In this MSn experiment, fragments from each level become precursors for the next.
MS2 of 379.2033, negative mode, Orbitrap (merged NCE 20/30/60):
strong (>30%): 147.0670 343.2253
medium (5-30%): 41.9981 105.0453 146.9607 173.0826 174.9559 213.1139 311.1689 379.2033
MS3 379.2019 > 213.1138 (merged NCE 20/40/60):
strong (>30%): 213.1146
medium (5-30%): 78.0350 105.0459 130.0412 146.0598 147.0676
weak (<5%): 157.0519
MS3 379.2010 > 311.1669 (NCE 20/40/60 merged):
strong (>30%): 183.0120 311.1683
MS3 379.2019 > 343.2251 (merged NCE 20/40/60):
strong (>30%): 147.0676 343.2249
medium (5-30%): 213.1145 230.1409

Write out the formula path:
C18H28ClN6O- -(C6H15ClN2O)-> C12H13N4-
C18H28ClN6O- -(ClH)-> C18H27N6O-
1. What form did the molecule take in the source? [M+Cl]-
2. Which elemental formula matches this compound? C18H28N6O
3. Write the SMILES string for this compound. CCN(CC)CC(=O)NCC1CC(Nc2ncnc3cc(C)[nH]c23)C1
